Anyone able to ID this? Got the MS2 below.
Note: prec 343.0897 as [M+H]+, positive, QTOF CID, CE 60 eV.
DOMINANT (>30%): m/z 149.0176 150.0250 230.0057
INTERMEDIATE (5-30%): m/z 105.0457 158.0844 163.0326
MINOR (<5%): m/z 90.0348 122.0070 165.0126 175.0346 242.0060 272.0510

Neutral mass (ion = [M+H]+): 343.0897 - 1.0073 = 342.0824 Da.
Accurate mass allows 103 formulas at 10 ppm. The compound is C13H18N4O3S2 (+1.1 ppm, 7 rings plus double bonds).
With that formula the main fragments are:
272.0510 C10H14N3O2S2+, loss of C3H5NO
242.0060 C8H8N3O2S2+, loss of C5H11NO
230.0057 C7H8N3O2S2+, loss of C6H11NO
158.0844 C10H10N2+, loss of C3H9N2O3S2
Parts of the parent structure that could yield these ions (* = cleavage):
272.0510 *Sc1nc2cc(S(N)(=O)=O)ccc2n1CCC
230.0057 *Sc1nc2cc(S(N)(=O)=O)ccc2n1*
158.0844 *c1ccc2c(c1)nc(*)n2CCC
The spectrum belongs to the C13H18N4O3S2 compound CCCn1c(SCCC(N)=O)nc2cc(S(N)(=O)=O)ccc21.
